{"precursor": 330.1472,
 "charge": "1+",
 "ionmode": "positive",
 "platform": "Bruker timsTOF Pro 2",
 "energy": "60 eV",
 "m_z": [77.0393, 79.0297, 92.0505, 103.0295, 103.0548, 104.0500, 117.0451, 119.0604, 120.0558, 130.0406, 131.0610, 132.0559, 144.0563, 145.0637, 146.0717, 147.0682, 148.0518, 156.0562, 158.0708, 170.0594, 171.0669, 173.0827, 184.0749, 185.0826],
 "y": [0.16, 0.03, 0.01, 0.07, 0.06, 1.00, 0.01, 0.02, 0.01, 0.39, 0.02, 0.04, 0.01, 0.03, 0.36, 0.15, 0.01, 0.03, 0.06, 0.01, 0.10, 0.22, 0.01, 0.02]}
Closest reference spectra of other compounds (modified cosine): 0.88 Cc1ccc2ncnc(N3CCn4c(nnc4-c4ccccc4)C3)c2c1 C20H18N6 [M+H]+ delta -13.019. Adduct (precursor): [M+H]+. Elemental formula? C18H15N7. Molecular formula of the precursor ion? C18H16N7+. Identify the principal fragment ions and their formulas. 173.0827 C9H9N4+, 171.0669 C9H7N4+, 158.0708 C9H8N3+, 147.0682 C7H7N4+, 146.0717 C8H8N3+, 132.0559 C7H6N3+, 130.0406 C7H4N3+, 77.0393 C6H5+. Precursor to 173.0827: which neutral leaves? C9H7N3. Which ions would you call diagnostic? 77.0393 = phenyl. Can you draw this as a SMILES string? c1ccc(-c2nnc3n2CCN(c2ccc4nccnc4n2)C3)cc1.
